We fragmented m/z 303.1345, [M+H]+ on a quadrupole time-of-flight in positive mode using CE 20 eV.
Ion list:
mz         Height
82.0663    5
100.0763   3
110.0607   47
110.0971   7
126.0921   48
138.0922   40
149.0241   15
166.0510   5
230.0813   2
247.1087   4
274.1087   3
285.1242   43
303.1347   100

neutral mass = 302.1267
precursor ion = C16H19N2O4+
fragments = 285.1242 C16H17N2O3+, 149.0241 C8H5O3+, 138.0922 C8H12NO+, 126.0921 C7H12NO+, 110.0607 C6H8NO+
neutral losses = H2O (water) to 285.1242
formula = C16H18N2O4
rdbe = 9
groups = carboxylic acid, amide, benzene ring
smiles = CCc1noc(CC)c1CNC(=O)c1cccc(C(=O)O)c1
